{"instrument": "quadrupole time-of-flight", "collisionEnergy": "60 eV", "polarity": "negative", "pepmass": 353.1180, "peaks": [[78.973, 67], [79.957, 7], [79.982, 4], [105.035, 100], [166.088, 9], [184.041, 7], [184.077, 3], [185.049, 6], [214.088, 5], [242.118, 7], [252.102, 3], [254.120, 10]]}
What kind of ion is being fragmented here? [M-H]-
What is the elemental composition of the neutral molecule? C16H22N2O5S
Which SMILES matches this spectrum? S(N)(=O)(=O)Cc1cccc(C(=O)N2CCCCC2CCC(=O)O)c1
